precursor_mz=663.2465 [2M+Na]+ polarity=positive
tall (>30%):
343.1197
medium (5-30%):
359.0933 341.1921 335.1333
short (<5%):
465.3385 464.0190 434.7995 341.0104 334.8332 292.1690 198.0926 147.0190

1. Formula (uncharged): C15H17FN4O3
2. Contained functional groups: amide, benzene ring, morpholine, aryl fluoride
3. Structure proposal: Cn1cnnc1C1CN(C(=O)COc2ccccc2F)CCO1
4. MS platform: Bruker timsTOF Pro 2
5. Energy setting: 20 eV
6. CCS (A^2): 236.1
